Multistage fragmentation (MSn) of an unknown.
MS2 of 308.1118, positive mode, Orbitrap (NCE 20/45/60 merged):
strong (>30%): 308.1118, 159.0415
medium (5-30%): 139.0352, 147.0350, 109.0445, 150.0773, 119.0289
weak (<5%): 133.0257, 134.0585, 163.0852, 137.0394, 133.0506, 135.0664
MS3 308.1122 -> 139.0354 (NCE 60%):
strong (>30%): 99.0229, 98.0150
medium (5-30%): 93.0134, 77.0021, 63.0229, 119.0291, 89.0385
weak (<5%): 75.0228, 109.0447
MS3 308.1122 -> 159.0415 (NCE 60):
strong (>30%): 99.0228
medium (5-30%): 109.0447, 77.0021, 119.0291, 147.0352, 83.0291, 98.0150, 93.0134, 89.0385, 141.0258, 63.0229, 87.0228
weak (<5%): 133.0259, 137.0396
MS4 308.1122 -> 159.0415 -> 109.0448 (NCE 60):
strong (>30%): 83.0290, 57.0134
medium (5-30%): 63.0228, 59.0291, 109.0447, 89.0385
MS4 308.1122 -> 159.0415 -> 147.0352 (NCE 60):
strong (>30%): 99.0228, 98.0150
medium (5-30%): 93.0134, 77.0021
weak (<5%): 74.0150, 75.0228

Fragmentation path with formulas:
C14H13F3N5+ -(C6H8FN5)-> C8H5F2+
C14H13F3N5+ -(C6H7N5)-> C8H6F3+ -(CF2)-> C7H6F+
Adduct	[M+H]+
Formula	C14H12F3N5
Smiles	Cn1ncc2c(NCCc3ccc(F)c(F)c3F)ncnc21
